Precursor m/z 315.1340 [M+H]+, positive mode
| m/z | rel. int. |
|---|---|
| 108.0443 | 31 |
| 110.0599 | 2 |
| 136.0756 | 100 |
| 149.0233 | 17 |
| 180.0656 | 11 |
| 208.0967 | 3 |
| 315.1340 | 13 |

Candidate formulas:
C17H18N2O4 (+0.2 ppm), C11H24Cl2N4O2 (-2.9 ppm), C18H14N6 (-4.0 ppm), C14H25ClF2OS (-4.9 ppm); 24 CHNOPSFCl formulas within 5 ppm
Which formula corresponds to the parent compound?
C17H18N2O4
Notes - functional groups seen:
amide; benzene ring; pyridine
Please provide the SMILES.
CCOc1ncccc1CN(C)C(=O)c1ccc2c(c1)OCO2
Annotated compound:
N-[(2-ETHOXYPYRIDIN-3-YL)METHYL]-N-METHYL-2H-1,3-BENZODIOXOLE-5-CARBOXAMIDE
Which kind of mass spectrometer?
Orbitrap ID-X
CE:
NCE 20
